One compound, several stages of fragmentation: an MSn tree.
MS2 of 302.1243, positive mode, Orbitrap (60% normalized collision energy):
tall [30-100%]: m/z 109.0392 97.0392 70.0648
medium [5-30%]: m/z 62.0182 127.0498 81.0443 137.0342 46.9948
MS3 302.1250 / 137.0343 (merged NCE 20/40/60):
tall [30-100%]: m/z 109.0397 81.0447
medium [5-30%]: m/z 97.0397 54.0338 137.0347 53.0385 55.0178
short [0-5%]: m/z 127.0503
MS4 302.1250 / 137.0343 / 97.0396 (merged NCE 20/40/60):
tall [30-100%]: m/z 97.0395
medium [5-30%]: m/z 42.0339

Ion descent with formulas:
C14H16N5O3+, minus C8H11N3O gives C6H5N2O2+, minus C2O gives C4H5N2O+
ADDUCT	[M+H]+
FORMULA	C14H15N5O3
SMILES	O=C(Cn1ncccc1=O)N1CCC(Oc2cnccn2)C1
